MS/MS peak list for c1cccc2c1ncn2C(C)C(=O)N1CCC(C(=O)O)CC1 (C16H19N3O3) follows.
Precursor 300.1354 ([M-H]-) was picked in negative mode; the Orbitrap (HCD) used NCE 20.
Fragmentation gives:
300.1347,100 = C16H18N3O3-
128.0712,36 = C6H10NO2-
256.1448,11 = C15H18N3O-
117.0454,11 = C7H5N2-
